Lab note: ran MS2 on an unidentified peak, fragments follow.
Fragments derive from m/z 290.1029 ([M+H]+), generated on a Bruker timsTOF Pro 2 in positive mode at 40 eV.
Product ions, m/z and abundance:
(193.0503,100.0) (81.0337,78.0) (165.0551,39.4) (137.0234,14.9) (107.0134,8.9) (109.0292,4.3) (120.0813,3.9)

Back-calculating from [M+H]+, 290.1029 - 1.0073 yields a neutral mass of 289.0956 Da.
Exam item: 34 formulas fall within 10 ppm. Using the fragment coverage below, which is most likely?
C8H15N7O3S -0.3 ppm, 100%
C15H15NO5 +2.1 ppm, 100%
C10H16ClN5O3 +5.0 ppm, 100%
Rather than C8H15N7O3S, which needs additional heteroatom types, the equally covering C15H15NO5 is selected (+2.1 ppm, RDBE 9).
Diagnostic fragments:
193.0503 C10H9O4+, loss of C5H7NO
165.0551 C9H9O3+, loss of C6H7NO2
137.0234 C7H5O3+, loss of C8H11NO2
120.0813 C8H10N+, loss of C7H6O5
109.0292 C6H5O2+, loss of C9H11NO3
107.0134 C6H3O2+, loss of C9H13NO3
81.0337 C5H5O+, loss of C10H11NO4
Candidate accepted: COc1cc(C(=O)NCc2ccco2)cc2c1OCCO2, C15H15NO5.
